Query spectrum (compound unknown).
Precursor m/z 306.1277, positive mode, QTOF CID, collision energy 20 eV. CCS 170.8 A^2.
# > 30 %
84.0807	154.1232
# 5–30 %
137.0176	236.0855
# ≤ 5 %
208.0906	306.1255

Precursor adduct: [M+H]+. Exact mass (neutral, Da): 305.1198. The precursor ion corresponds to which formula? C15H20N3O2S+. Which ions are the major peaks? 236.0855 C11H14N3OS+, 154.1232 C9H16NO+, 84.0807 C5H10N+. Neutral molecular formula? C15H19N3O2S. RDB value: 8. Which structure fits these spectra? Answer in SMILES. c1cc(-c2noc(CN(CC3CCOC3)C3CC3)n2)cs1.
